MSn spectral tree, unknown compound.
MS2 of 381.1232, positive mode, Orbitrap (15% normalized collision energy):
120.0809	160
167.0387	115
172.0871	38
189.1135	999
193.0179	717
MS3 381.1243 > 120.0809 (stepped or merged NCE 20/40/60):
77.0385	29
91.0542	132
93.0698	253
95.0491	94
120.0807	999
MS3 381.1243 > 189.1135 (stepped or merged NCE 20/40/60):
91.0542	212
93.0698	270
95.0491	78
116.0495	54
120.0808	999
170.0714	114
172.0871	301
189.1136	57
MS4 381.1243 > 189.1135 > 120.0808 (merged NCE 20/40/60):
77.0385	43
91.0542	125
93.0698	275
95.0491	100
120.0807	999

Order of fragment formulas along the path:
C17H17N8OS+ -(C9H7N7OS)-> C8H10N+
C17H17N8OS+ -(C7H4N4OS)-> C10H13N4+ -(C2H3N3)-> C8H10N+
- Ion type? [M+H]+
- What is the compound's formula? C17H16N8OS
- Propose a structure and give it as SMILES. O=C(NCc1ccccc1Cn1cncn1)Nc1cn[nH]c1-c1nccs1
